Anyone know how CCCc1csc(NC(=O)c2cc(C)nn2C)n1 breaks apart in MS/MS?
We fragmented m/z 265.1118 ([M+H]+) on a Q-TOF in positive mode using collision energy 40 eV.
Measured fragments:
97.077:9 123.056:100 140.005:13 169.044:44
CCS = 164.5
